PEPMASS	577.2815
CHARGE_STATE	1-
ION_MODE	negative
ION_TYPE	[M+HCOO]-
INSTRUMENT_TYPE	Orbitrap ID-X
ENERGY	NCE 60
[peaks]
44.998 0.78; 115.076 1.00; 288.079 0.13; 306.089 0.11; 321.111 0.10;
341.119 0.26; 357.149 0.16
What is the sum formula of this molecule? C30H41FO7
What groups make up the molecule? ester; ketone; alcohol; steroid-type tetracycle
Any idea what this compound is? Triamcinolone hexacetonide
Structure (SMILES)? CC(C)(C)CC(=O)OCC(=O)C12OC(C)(C)OC1CC1C3CCC4=CC(=O)C=CC4(C)C3(F)C(O)CC12C
